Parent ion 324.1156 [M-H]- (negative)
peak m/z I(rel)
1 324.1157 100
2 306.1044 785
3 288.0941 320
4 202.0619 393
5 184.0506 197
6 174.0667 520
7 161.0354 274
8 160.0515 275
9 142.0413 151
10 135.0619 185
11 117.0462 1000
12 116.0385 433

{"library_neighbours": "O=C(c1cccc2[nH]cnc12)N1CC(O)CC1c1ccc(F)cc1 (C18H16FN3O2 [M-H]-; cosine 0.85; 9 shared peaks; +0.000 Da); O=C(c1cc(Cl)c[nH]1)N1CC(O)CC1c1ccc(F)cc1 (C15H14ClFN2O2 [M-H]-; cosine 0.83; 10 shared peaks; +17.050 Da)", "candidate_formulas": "C10H18ClF2N7O (-0.2 ppm), C18H16FN3O2 (+0.7 ppm), C8H14F3N9O2 (+1.9 ppm), C8H20ClN9OS (+8.8 ppm); 45 CHNOPSFCl formulas within 10 ppm", "formula": "C18H16FN3O2", "name": "1-(1H-1,3-benzodiazole-4-carbonyl)-5-(3-fluorophenyl)pyrrolidin-3-ol", "smiles": "O=C(c1cccc2[nH]cnc12)N1CC(O)CC1c1cccc(F)c1", "instrument": "Bruker timsTOF Pro 2", "collision_energy": "40 eV", "ccs": "174.4"}
